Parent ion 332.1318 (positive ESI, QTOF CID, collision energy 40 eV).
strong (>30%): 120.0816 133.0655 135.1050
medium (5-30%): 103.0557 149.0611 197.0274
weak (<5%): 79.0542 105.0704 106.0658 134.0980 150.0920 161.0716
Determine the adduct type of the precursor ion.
[M+H]+
Determine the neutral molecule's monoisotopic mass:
331.1242
Precursor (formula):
C18H22NO3S+
What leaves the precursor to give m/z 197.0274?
C9H13N
Formula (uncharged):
C18H21NO3S
Compound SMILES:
CCc1cccc(C)c1NS(=O)(=O)c1ccc2c(c1)CC(C)O2
What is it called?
N-(2-ethyl-6-methylphenyl)-2-methyl-2,3-dihydro-1-benzofuran-5-sulfonamide
